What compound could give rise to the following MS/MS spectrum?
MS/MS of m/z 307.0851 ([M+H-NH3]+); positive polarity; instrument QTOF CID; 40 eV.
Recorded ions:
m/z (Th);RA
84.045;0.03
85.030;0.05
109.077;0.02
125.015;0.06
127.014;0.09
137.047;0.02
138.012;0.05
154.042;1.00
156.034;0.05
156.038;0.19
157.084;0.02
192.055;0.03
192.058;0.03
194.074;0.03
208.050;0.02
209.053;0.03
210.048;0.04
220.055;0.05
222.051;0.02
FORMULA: C15H18ClN3O3
SMILES: N(C(=O)C1CN(C(C)=O)C1)C(C)(C(N)=O)c1cccc(Cl)c1
NAME: 2-[(1-acetylazetidin-3-yl)formamido]-2-(3-chlorophenyl)propanamide
